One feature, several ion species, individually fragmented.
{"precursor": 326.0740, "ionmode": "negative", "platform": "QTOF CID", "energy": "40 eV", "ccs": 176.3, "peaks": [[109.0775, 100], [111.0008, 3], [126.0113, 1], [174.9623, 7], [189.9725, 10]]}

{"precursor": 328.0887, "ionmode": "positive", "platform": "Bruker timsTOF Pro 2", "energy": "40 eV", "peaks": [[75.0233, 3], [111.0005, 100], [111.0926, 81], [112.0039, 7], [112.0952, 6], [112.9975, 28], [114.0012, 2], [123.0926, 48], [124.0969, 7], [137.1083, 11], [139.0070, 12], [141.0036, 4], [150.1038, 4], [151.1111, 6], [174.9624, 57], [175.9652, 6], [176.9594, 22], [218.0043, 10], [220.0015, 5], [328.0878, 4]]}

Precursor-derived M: 327.0813 from 326.0740 as [M-H]-; 327.0814 from 328.0887 as [M+H]+.
Q: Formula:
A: C14H18ClN3O2S
Q: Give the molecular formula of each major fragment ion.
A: from the [M-H]- precursor, 189.9725 C6H5ClNO2S-; 174.9623 C6H4ClO2S-; 109.0775 C6H9N2-
Q: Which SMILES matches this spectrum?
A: n1c(C)c(C)c(C)n1CCNS(=O)(=O)c1ccc(Cl)cc1
